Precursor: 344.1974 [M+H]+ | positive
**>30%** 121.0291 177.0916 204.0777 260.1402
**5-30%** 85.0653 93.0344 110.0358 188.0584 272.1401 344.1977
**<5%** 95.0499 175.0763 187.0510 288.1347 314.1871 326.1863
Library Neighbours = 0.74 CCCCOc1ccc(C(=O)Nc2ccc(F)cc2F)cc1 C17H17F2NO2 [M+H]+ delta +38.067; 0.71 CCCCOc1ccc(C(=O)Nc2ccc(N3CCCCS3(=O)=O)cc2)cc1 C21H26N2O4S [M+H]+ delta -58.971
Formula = C19H25N3O3
Fragments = 260.1402 C14H18N3O2+, 204.0777 C10H10N3O2+, 177.0916 C11H13O2+, 121.0291 C7H5O2+, 85.0653 C5H9O+
Smiles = C(C)(C)COc1cccc(C(=O)Nc2cnn(CC3CCCO3)c2)c1
Instrument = Bruker timsTOF Pro 2
Collision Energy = 40 eV
Ccs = 198.8
